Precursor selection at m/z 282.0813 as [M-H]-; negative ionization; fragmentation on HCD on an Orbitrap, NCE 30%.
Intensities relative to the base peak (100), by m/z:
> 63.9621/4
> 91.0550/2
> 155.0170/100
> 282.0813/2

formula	C13H17NO4S
fragments	155.0170 C7H7O2S-, 63.9621 O2S-
name	1-(Toluene-4-sulfonyl)-piperidine-2-carboxylic acid
smiles	N1(S(=O)(=O)c2ccc(C)cc2)CCCCC1C(=O)O
